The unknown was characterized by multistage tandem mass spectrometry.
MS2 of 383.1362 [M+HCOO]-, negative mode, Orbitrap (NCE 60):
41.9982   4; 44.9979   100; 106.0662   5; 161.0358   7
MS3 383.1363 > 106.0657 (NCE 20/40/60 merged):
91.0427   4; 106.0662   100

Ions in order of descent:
C19H19N4O5- -(C12H11N3O5)-> C7H8N-
FORMULA	C18H18N4O3
SMILES	Cc1cccc(NC(=O)NCCn2nc(-c3ccco3)ccc2=O)c1
